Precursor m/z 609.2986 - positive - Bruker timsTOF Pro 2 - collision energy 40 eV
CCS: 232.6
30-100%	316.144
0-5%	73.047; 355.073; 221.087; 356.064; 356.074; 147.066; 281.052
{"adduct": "[2M+Na]+", "formula": "C15H20FN3O2", "smiles": "CC(c1ccccc1F)N(C)C(=O)CN1CCNCC1=O"}
